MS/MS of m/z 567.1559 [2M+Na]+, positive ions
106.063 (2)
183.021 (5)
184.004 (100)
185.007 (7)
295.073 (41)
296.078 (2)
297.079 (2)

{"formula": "C11H16N2O4S", "smiles": "C1CCCC1(NC(=O)CN1CSCC1=O)C(=O)O", "instrument": "Bruker timsTOF Pro 2", "collision_energy": "60 eV", "ccs": "222.2"}
